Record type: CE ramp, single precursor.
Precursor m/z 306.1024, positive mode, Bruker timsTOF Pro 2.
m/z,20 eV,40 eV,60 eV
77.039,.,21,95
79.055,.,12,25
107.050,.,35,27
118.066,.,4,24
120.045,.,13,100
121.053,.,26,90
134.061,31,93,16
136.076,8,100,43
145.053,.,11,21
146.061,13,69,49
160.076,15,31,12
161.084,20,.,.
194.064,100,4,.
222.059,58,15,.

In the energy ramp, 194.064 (C10H12NOS+) starts as the base peak and 120.045 (C7H6NO+) ends as it.
adduct	[M+H]+
fragments	222.059 C11H12NO2S+, 194.064 C10H12NOS+, 160.076 C10H10NO+, 146.061 C9H8NO+, 145.053 C4H9N4S+, 136.076 C8H10NO+, 134.061 C8H8NO+, 120.045 C7H6NO+
formula	C13H15N5O2S
smiles	COc1ccccc1N1CCC(Sc2nnnn2C)C1=O
